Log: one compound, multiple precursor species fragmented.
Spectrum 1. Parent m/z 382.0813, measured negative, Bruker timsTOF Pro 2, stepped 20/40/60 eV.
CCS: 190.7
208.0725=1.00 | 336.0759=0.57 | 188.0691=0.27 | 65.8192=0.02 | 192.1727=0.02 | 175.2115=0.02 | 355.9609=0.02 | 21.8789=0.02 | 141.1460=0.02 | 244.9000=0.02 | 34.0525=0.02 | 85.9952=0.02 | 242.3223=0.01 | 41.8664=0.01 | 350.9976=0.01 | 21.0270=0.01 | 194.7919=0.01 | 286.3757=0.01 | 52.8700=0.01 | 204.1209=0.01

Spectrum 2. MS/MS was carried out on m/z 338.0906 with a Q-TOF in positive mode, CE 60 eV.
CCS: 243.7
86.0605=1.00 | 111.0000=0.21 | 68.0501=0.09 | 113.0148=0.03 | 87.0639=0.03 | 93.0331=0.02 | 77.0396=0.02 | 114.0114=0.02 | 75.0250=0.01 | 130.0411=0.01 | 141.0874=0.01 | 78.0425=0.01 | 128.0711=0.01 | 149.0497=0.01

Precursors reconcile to 337.0831 from 382.0813 as [M+HCOO]-; 337.0833 from 338.0906 as [M+H]+.
Formula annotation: C15H16ClN3O4. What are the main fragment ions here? from the [M+HCOO]- precursor, 336.0759 C15H15ClN3O4-, 208.0725 C9H10N3O3-. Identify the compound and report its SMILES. CC(=O)N1CC(O)CC1c1nc(COc2ccc(Cl)cc2)no1.
